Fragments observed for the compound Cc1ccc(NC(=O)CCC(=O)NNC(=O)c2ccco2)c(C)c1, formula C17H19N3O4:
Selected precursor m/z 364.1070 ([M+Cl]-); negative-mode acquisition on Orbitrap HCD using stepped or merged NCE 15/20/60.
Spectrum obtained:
strong (>30%): 328.1297
medium (5-30%): 57.0088 98.0241 125.0349 174.0916 202.0864 207.0400
weak (<5%): 41.9980 120.0812 156.0811
